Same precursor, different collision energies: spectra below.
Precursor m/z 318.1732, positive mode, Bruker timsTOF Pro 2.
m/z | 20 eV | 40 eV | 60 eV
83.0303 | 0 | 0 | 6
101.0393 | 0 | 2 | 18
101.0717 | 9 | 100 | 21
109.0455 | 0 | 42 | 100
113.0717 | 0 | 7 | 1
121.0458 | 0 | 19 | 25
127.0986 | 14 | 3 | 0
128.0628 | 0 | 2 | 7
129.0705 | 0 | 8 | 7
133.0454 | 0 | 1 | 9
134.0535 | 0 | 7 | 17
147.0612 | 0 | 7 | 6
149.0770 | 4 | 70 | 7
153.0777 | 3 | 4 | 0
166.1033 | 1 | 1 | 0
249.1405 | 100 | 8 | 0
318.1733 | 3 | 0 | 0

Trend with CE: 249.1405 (C14H18FN2O+) dominant early, 109.0455 (C7H6F+) dominant late.
adduct: [M+H]+
fragments: 249.1405 C14H18FN2O+, 149.0770 C10H10F+, 134.0535 C9H7F+, 127.0986 C5H11N4+, 121.0458 C8H6F+, 109.0455 C7H6F+, 101.0717 C4H9N2O+
formula: C16H20FN5O
smiles: CC(Cn1cncn1)NC(=O)NCC1(c2cccc(F)c2)CC1
